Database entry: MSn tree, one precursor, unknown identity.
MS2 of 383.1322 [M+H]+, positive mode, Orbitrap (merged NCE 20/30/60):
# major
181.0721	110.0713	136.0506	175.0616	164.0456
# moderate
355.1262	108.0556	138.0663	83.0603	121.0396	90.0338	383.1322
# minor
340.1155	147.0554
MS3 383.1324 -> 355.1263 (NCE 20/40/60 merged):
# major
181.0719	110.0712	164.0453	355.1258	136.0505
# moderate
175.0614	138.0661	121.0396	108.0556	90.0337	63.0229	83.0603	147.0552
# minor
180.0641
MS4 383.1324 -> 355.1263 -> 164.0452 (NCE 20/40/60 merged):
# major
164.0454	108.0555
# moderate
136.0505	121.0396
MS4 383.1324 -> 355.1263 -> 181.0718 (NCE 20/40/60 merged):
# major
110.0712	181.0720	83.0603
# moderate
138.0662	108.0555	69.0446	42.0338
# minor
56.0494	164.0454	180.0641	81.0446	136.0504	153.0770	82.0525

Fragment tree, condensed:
C15H15N10O3+ -(N2)-> C15H15N8O3+ -(C8H9N5O)-> C7H6N3O2+
C15H15N10O3+ -(N2)-> C15H15N8O3+ -(C8H6N4O)-> C7H9N4O2+
{"formula": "C15H14N10O3", "smiles": "Cn1ccnc1C1(CNC(=O)c2ccc(-c3nn[nH]n3)cn2)NC(=O)NC1=O"}
